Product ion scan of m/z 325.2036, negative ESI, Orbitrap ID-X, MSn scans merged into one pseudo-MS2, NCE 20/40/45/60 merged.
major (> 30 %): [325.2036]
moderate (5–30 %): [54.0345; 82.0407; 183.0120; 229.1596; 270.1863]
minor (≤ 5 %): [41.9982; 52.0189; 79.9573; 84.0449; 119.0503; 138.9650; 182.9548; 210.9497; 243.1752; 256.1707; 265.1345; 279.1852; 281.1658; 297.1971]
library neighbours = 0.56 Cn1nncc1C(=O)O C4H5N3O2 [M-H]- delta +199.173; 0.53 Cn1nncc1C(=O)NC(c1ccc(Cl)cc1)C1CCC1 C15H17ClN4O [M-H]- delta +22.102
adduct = [M-H]-
candidate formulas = C19H26N4O (+0.7 ppm), C16H27FN4O2 (-2.8 ppm), C18H31ClN2O (-5.0 ppm); 12 CHNOPSFCl formulas within 5 ppm
formula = C19H26N4O
fragments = 229.1596 C16H21O-; 82.0407 C3H4N3-
smiles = Cn1nncc1CNC(=O)c1ccc2c(c1)C(C)(C)CCC2(C)C
